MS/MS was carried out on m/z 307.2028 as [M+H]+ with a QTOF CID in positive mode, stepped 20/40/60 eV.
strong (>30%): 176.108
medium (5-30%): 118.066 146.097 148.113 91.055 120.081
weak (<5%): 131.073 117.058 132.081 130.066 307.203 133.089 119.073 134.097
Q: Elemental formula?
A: C17H26N2O3
Q: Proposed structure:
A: OC1(CNCc2ccccc2N2CCOCC2)CCOCC1
